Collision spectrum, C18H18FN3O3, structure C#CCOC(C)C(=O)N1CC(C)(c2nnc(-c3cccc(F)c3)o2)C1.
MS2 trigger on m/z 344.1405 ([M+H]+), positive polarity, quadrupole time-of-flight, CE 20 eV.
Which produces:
m/z, RelativeIntensity
83.0493, 5
140.0709, 5
205.0780, 100
234.1045, 51
243.0932, 5
260.1204, 13
288.1146, 12
344.1410, 50
Collision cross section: 183.7
